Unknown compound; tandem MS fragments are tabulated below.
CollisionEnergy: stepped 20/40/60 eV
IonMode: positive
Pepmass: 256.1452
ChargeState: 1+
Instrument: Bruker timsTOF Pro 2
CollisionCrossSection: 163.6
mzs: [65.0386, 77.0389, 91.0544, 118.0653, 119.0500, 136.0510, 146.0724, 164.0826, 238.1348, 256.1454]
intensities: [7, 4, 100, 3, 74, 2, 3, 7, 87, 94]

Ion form [M+H]+; neutral M computed as 256.1452 - 1.0073 = 255.1379.
Candidates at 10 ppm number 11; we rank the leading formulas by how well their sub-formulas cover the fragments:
C15H17N3O +3.0 ppm, 99%
C12H18FN3O2 -1.5 ppm, 69%
C13H22NO2P -3.5 ppm, 66%
C14H22ClNO -4.2 ppm, 65%
C8H14FN9 +9.0 ppm, 40%
Given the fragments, C15H17N3O is the most plausible formula (+3.0 ppm; RDBE 9).
Which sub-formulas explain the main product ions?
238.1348 C15H16N3+, loss of water (H2O)
164.0826 C8H10N3O+, loss of C7H8
119.0500 C8H7O+, loss of C7H11N3
91.0544 C7H7+, loss of C8H11N3O
77.0389 C6H5+, loss of C9H13N3O; phenyl
Fragmentation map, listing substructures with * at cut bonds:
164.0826 *C(=O)Nc1[nH]nc(C2CC2)c1C
119.0500 *C(=O)c1ccc(C)cc1
91.0544 *c1ccc(C)cc1
77.0389 *c1ccc(*)cc1
The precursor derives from N-(3-cyclopropyl-4-methyl-1H-pyrazol-5-yl)-4-methylbenzamide (C15H17N3O), SMILES c1(NC(=O)c2ccc(C)cc2)[nH]nc(C2CC2)c1C.
